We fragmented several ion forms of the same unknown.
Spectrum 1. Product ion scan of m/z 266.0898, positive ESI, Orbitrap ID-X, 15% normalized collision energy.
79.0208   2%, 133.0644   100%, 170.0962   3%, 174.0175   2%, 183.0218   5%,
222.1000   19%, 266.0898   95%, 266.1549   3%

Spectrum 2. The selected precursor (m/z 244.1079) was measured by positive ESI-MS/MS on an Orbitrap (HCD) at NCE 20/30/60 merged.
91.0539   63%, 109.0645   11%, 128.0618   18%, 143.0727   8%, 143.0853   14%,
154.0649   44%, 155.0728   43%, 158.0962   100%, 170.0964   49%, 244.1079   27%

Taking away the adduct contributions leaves 243.1006 from 266.0898 as [M+Na]+, 243.1006 from 244.1079 as [M+H]+.
1. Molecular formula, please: C13H13N3O2
2. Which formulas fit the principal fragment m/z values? from the [M+Na]+ precursor, 222.1000 C12H13N3Na+
3. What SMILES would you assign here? n1nc(C(=O)O)c(C2CC2)n1-c1ccc(C)cc1
